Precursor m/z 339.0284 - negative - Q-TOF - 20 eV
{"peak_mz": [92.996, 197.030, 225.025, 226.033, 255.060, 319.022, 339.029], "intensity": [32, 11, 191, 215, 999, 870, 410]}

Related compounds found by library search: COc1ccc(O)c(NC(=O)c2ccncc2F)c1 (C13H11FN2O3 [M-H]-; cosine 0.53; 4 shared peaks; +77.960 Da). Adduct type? [M-H]-. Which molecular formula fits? C14H13FN2O3S2. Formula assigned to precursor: C14H12FN2O3S2-. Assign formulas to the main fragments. 319.022 C14H11N2O3S2-; 226.033 C13H8NOS-; 225.025 C13H7NOS-. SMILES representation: C(=O)(c1sccc1F)N1CCc2ccc(S(=O)(=O)NC)cc21.
